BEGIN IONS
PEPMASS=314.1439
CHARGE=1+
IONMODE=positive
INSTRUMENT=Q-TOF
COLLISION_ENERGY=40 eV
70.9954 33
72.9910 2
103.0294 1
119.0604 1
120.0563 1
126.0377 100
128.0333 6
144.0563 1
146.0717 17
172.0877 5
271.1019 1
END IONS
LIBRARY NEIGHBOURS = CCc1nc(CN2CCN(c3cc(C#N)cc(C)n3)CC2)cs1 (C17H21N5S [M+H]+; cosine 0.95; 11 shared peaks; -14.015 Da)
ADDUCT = [M+H]+
CANDIDATE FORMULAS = C10H18F3N5O3 (+1.4 ppm), C16H19N5S (+1.6 ppm), C18H17F2N3 (-7.8 ppm); 31 CHNOPSFCl formulas within 10 ppm
FORMULA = C16H19N5S
SMILES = CCc1nc(CN2CCN(c3cc(C#N)ccn3)CC2)cs1
